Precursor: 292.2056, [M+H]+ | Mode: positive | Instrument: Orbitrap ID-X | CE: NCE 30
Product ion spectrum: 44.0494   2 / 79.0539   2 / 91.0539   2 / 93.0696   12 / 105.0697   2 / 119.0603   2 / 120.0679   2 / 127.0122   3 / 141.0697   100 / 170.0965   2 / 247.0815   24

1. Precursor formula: C21H26N+
2. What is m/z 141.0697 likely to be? C11H9+
3. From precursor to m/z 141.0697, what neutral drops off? C10H17N
4. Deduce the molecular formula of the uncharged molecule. C21H25N
5. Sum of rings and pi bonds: 10
6. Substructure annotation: tertiary amine; benzene ring; alkyne
7. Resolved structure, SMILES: CN(CC=CC#CC(C)(C)C)Cc1cccc2ccccc12
8. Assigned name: terbinafine
